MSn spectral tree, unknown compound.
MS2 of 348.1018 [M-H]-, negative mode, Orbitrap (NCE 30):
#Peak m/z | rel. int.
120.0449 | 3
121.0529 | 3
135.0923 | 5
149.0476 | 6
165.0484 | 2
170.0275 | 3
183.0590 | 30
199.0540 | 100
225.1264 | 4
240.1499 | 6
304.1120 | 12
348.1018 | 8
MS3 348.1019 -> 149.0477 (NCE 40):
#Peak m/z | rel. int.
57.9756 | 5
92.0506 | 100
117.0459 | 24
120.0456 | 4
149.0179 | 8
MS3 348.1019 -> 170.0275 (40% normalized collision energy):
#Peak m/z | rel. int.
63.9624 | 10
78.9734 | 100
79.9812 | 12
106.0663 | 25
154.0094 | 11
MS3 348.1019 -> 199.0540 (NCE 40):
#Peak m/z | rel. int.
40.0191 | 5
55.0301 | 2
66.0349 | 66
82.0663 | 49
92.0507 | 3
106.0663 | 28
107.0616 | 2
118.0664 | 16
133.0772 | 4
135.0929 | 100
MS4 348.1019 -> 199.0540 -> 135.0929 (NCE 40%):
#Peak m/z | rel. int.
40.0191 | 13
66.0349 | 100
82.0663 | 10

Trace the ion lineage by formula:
C16H18N3O4S- -(C8H11N2O2S)-> C8H7NO2-
C16H18N3O4S- -(C9H10N2O2)-> C7H8NO2S-
C16H18N3O4S- -(C8H7NO2)-> C8H11N2O2S- -(O2S)-> C8H11N2-
Q: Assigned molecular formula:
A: C16H19N3O4S
Q: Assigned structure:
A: CN(c1ccc(C(=O)O)cc1)S(=O)(=O)c1c2c(nn1C)CCCC2
